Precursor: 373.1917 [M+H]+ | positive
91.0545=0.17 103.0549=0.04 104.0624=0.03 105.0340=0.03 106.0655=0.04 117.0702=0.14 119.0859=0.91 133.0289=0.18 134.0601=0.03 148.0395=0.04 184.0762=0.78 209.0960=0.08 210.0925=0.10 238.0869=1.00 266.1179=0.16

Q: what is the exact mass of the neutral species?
372.1838
Formula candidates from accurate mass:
C15H33ClN2O4S (-1.4 ppm), C24H24N2O2 (+1.7 ppm), C16H29ClN6S (-5.0 ppm), C11H29ClN8O2S (+5.8 ppm); 72 CHNOPSFCl formulas within 10 ppm
Predicted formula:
C24H24N2O2
What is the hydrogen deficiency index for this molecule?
14
Please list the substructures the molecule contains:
amide; benzene ring
Resolved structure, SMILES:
Cc1ccccc1CCNC(=O)c1cccc(C(=O)N(C)c2ccccc2)c1
Which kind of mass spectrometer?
Bruker timsTOF Pro 2
CE:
40 eV
Collision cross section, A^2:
192.1
